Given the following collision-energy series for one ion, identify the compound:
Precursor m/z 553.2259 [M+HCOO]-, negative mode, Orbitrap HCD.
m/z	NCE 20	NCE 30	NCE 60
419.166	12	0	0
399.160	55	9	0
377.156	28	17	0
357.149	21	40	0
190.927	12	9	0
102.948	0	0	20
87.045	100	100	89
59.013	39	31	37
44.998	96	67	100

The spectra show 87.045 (C4H7O2-) as the strongest signal at low energy, with 44.998 (CHO2-) taking its place at high energy.
- Assigned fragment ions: 87.045 C4H7O2-, 59.013 C2H3O2-, 44.998 CHO2-
- What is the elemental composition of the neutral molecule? C27H34F2O7
- Chemical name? difluprednate
- Proposed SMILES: C1(O)CC2(C)C(CCC2(OC(=O)CCC)C(=O)COC(C)=O)C2CC(F)C3=CC(=O)C=CC3(C)C12F
